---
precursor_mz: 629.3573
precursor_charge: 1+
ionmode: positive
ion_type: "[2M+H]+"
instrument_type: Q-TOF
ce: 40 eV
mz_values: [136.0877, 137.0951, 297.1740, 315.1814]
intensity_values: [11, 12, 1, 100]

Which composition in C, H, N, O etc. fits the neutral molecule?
C17H22N4O2
Predicted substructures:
amide, benzene ring
Deduced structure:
CC(C)C(=O)Nc1ccc(OCc2nnc(C3CC3)n2C)cc1
Name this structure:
N-{4-[(5-cyclopropyl-4-methyl-4H-1,2,4-triazol-3-yl)methoxy]phenyl}-2-methylpropanamide
